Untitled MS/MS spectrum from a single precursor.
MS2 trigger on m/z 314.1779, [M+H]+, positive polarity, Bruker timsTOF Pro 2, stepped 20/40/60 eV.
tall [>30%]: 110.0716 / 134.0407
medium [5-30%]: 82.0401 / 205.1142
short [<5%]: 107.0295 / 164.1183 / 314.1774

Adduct [M+H]+ -> M = 314.1779 - 1.0073 = 313.1706 Da
Neutral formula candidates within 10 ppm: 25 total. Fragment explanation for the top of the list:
C17H20FN5 +1.1 ppm, 100%
C14H21F2N5O -2.5 ppm, 100%
C16H25ClFN3 -4.7 ppm, 68%
C14H24FN5S -9.6 ppm, 100%
Parsimony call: C17H20FN5 (+1.1 ppm, RDBE 10) beats C14H21F2N5O, which covers the fragments equally but needs more heteroatom kinds.
Going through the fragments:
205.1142 C12H14FN2+, loss of C5H7N3
134.0407 C8H5FN+, loss of C9H16N4
110.0716 C5H8N3+, loss of C12H13FN2
107.0295 C7H4F+, loss of C10H17N5
82.0401 C3H4N3+, loss of C14H17FN2
Substructures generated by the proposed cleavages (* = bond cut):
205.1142 *C(NCc1cc(C#N)ccc1F)C(C)C
134.0407 *Cc1cc(C#N)ccc1F
110.0716 *c1nnc2n1CCC2
107.0295 *Cc1cc(*)ccc1F
Output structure c12nnc(C(NCc3cc(C#N)ccc3F)C(C)C)n1CCC2, formula C17H20FN5.
